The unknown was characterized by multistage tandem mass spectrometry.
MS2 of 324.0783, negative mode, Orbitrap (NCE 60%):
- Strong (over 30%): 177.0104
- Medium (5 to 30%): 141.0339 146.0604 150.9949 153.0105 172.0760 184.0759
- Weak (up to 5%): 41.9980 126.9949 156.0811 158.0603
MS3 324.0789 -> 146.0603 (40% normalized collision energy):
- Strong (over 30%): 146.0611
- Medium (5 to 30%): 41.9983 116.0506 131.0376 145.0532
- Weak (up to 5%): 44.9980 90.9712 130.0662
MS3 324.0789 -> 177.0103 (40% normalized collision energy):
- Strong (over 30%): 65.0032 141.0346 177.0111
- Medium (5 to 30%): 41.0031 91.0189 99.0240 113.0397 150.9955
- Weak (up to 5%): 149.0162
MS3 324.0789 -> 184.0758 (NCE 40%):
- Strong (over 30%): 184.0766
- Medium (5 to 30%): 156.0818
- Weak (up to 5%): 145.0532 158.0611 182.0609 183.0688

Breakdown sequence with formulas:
C19H15ClNO2- -(C10H7ClO)-> C9H8NO-
C19H15ClNO2- -(C9H9NO)-> C10H6ClO-
C19H15ClNO2- -(C7H5ClO)-> C12H10NO-
1. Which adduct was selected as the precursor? [M-H]-
2. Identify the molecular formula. C19H16ClNO2
3. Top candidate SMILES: Cc1cccc(C)c1NC(=O)C1=Cc2cc(Cl)ccc2OC=C1
4. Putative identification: 7-chloro-N-(2,6-dimethylphenyl)-1-benzoxepine-4-carboxamide
